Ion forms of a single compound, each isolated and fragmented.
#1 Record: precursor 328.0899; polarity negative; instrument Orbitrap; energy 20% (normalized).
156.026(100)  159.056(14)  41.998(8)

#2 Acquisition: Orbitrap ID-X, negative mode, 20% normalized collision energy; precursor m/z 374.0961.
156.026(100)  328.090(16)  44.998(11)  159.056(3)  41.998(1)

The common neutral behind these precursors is 329.0972 from 328.0899 as [M-H]-, 329.0979 from 374.0961 as [M+HCOO]-.
{"formula": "C17H13F2N3O2", "fragments": "from the [M-H]- precursor, 159.056 C9H7N2O-, 156.026 C7H4F2NO-, 41.998 CNO-", "smiles": "O=C(NCCc1nnc(-c2ccccc2)o1)c1ccc(F)c(F)c1"}
